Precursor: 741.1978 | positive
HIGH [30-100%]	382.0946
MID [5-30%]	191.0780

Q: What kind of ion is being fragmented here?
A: [2M+Na]+
Q: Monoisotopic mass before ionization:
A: 359.1052
Q: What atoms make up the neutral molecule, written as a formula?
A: C16H17N5O3S
Q: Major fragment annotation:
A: 382.0946 C16H17N5NaO3S+
Q: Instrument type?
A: Bruker timsTOF Pro 2
Q: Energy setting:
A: 60 eV
Q: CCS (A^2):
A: 254.5
